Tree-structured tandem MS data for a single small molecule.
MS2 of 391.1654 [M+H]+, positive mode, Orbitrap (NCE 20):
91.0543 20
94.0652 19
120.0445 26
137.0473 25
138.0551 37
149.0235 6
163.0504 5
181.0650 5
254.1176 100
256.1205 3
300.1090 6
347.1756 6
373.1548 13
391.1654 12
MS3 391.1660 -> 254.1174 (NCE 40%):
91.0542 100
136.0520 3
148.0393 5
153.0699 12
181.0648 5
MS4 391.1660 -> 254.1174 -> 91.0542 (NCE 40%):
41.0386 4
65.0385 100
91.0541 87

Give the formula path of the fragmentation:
C23H23N2O4+ -(C7H7NO2)-> C16H16NO2+ -(C9H9NO2)-> C7H7+
1. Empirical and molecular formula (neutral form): C23H22N2O4
2. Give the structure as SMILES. C(=O)(O)c1ccccc1NN=Cc1ccc(OCc2ccccc2)c(OCC)c1
3. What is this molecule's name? 2-{2-[4-(benzyloxy)-3-ethoxybenzylidene]hydrazino}benzoic acid
